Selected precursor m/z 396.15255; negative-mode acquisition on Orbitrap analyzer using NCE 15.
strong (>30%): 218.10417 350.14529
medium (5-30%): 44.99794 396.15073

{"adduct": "[M+HCOO]-", "neutral_mass": "351.1543", "candidate_formulas": "C15H21N5O5 (+0.2 ppm), C18H26ClN3S (+2.1 ppm), C10H22ClN9O3 (+2.7 ppm), C12H22FN5O6 (-3.0 ppm); 26 CHNOPSFCl formulas within 5 ppm", "formula": "C15H21N5O5", "fragments": "350.14529 C15H20N5O5-; 218.10417 C10H12N5O-", "neutral_losses": "CH2O2 (formic acid from the adduct) to 350.14529", "rdbe": "8", "class": "Purine nucleosides", "smiles": "c1nc(NC2CCCC2O)c2ncn(C3OC(CO)C(O)C3O)c2n1", "name": "N-2-Hydroxycyclopentyladenosine"}
